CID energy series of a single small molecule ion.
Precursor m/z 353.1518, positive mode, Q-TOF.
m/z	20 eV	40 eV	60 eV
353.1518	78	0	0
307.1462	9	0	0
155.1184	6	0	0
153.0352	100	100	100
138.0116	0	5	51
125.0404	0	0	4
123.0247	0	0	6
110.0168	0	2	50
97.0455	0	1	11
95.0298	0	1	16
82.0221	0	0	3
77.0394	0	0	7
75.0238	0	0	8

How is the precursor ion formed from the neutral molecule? [M+H]+
Which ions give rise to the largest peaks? 153.0352 C8H6FO2+, 138.0116 C7H3FO2+, 110.0168 C6H3FO+, 97.0455 C6H6F+, 95.0298 C6H4F+
Candidate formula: C17H21FN2O5
Structure, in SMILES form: COc1cccc(F)c1C(=O)N1CCN(C2(C(=O)O)CCOC2)CC1
